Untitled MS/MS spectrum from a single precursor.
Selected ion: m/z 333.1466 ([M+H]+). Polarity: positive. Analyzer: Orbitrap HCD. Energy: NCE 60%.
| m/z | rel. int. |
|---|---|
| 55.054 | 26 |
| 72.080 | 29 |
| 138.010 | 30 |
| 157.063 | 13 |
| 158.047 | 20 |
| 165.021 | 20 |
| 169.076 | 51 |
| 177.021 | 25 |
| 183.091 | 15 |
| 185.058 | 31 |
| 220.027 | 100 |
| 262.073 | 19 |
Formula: C17H21ClN4O
Smiles: CC1CN(C(=O)Nc2cnn(-c3ccccc3Cl)c2C(C)C)C1
